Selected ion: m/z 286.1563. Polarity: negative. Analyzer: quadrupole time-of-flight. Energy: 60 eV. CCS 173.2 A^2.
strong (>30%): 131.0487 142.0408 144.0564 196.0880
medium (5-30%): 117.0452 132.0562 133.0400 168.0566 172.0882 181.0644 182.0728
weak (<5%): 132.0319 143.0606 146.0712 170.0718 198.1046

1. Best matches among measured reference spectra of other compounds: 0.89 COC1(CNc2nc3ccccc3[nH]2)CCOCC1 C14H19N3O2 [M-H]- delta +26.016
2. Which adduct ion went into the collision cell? [M-H]-
3. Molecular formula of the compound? C16H21N3O2
4. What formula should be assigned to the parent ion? C16H20N3O2-
5. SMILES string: CC1CN(c2nc3ccccc3[nH]2)CC2(CCCOC2)O1
6. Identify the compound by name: 4-(1H-1,3-benzodiazol-2-yl)-2-methyl-1,8-dioxa-4-azaspiro[5.5]undecane
